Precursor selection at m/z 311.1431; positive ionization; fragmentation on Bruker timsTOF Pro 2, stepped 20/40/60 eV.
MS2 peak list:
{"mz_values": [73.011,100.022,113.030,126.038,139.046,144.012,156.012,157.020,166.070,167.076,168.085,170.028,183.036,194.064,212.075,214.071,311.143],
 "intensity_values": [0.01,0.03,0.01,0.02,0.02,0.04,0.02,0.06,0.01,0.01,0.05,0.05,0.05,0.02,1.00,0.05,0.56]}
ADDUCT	[M+H]+
FORMULA	C15H22N2O3S
SMILES	n1c(C2CCCC2)sc(C(=O)OCC(=O)NC(C)C)c1C
